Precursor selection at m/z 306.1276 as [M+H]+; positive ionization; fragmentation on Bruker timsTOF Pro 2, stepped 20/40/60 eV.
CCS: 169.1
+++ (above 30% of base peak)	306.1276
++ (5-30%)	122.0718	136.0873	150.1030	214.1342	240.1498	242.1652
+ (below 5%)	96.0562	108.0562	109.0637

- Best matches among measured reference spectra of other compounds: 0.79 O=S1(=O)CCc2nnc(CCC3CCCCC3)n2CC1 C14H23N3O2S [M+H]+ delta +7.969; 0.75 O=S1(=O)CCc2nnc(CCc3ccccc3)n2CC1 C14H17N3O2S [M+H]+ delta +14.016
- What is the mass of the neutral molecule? 305.1198
- Which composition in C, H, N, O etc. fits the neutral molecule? C15H19N3O2S
- What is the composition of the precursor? C15H20N3O2S+
- Assigned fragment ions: 242.1652 C15H20N3+, 240.1498 C15H18N3+, 214.1342 C13H16N3+, 150.1030 C8H12N3+, 136.0873 C7H10N3+, 122.0718 C6H8N3+, 108.0562 C5H6N3+
- Characteristic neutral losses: O2S (sulfur dioxide) to 242.1652
- double_bond_equivalents: 8
- Key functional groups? sulfone, benzene ring
- Tentative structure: O=S1(=O)CCc2nnc(CCCc3ccccc3)n2CC1
